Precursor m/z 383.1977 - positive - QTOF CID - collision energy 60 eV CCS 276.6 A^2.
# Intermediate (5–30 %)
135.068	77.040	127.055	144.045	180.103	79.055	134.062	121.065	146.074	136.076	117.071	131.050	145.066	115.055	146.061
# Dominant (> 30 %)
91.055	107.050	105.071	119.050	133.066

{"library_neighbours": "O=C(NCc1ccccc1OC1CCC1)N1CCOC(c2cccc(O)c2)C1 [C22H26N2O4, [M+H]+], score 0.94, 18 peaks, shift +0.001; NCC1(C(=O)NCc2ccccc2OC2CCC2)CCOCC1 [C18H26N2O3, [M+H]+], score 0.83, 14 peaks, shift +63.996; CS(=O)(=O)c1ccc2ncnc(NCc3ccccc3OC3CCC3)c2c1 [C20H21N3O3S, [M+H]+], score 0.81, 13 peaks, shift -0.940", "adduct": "[M+H]+", "formula": "C22H26N2O4", "fragments": "107.050 C7H7O+, 105.071 C8H9+, 91.055 C7H7+", "diagnostic_ions": "91.055 = benzyl/tropylium, 77.040 = phenyl", "smiles": "O=C(NCc1ccccc1OCC1CC1)N1CCOC(c2cccc(O)c2)C1", "name": "N-{[2-(cyclopropylmethoxy)phenyl]methyl}-2-(3-hydroxyphenyl)morpholine-4-carboxamide"}
